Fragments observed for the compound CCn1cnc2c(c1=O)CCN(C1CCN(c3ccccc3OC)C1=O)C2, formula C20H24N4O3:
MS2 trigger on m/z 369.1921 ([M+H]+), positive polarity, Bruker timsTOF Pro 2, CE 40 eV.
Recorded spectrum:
120.0451 (11, C7H6NO+), 121.0532 (28), 136.0767 (100, C8H10NO+), 150.0668 (6, C7H8N3O+), 151.0873 (5, C8H11N2O+), 162.0917 (3, C10H12NO+), 163.0881 (4, C9H11N2O+), 164.0844 (4, C8H10N3O+), 178.0988 (7, C9H12N3O+), 179.1056 (12), 206.1299 (76, C11H16N3O+), 218.1292 (5, C12H16N3O+)
CCS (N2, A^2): 192.2
